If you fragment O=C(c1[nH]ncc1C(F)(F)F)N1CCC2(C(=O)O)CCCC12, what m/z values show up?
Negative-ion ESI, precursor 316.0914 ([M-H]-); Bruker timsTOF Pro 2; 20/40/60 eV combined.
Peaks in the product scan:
88.0009 | 11; 108.0069 | 10; 135.0182 | 9 C4H2F3N2-; 138.0113 | 3 C5HFN3O-; 162.0317 | 5; 248.0844 | 2 C12H11FN3O2-; 272.1020 | 12 C12H13F3N3O-; 276.0793 | 4 C13H11FN3O3-; 296.0856 | 100 C13H12F2N3O3-; 316.0915 | 25 C13H13F3N3O3-.
Collision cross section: 163.3
